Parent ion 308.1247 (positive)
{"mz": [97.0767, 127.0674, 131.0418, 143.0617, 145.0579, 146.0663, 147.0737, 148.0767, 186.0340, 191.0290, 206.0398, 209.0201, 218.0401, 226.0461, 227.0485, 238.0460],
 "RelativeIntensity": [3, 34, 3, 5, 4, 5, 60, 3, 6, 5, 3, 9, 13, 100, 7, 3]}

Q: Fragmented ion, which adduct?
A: [M+H]+
Q: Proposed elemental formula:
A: C12H19F2N3O2S
Q: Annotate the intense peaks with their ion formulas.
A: 226.0461 C6H10F2N3O2S+, 218.0401 C7H9FN3O2S+, 209.0201 C6H7F2N2O2S+, 186.0340 C6H8N3O2S+, 147.0737 C6H9F2N2+
Q: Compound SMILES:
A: Cc1nn(C)c(S(=O)(=O)N2CCCC2(C)C)c1C(F)F
Q: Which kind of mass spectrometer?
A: Bruker timsTOF Pro 2
Q: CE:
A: 40 eV
Q: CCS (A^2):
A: 161.2
